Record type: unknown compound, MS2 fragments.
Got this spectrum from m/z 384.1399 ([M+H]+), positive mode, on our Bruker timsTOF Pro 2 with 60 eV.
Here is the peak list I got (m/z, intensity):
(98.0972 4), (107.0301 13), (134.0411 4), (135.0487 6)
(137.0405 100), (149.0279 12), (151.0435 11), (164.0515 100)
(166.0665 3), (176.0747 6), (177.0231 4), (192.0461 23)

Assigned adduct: [M+H]+. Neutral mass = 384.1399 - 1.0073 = 383.1326 Da.
Formula: C17H22FN3O4S, +2.9 ppm, RDBE 8 (one of 112 candidates at 10 ppm).
Going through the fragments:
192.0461 C10H7FNO2+, loss of C7H16N2O2S
176.0747 C7H14NO2S+, loss of C10H9FN2O2
164.0515 C9H7FNO+, loss of C8H16N2O3S
135.0487 C5H11O2S+, loss of C12H12FN3O2
134.0411 C8H5FN+, loss of C9H18N2O4S
Taken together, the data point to COc1ccc(F)c2[nH]c(C(=O)NCC3CCN(S(C)(=O)=O)CC3)cc12 (C17H22FN3O4S).
